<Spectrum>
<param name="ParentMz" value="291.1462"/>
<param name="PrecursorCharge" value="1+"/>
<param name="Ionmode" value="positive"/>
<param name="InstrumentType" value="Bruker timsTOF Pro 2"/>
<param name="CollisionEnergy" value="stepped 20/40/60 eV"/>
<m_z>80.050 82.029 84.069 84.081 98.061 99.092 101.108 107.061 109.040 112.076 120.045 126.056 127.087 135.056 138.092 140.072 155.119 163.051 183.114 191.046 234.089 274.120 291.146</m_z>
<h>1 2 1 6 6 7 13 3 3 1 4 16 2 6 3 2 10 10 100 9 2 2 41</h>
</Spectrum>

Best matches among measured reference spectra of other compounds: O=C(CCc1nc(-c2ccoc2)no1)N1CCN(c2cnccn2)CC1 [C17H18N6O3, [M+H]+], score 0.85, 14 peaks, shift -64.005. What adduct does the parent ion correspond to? [M+H]+. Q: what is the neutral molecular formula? C14H18N4O3. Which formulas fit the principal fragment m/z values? 191.046 C9H7N2O3+, 163.051 C8H7N2O2+, 155.119 C8H15N2O+, 101.108 C5H13N2+, 99.092 C5H11N2+. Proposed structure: CC1CNCCN1C(=O)CCc1nc(-c2ccoc2)no1.
